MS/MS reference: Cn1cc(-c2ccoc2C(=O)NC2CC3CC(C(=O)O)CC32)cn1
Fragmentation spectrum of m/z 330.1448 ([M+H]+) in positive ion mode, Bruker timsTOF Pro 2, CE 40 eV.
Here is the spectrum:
[77.0394;0.08 91.0548;0.11 93.0705;0.18 119.0610;0.07 134.0239;0.04 147.0558;0.03 160.0273;0.03 175.0506;1.00 192.0772;0.13]
Collision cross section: 177.6
